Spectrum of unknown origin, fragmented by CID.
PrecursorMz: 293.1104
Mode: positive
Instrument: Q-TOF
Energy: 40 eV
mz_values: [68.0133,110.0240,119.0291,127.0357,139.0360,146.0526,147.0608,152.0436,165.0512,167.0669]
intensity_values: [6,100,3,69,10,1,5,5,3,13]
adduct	[M+H]+
neutral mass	292.1023
fragments	167.0669 C10H9F2+; 127.0357 C7H5F2+; 110.0240 C5H4NO2+
formula	C15H14F2N2O2
rdbe	9
smiles	Cc1ocnc1C(=O)NCC1(c2ccc(F)cc2F)CC1
name	N-{[1-(2,4-difluorophenyl)cyclopropyl]methyl}-5-methyl-1,3-oxazole-4-carboxamide
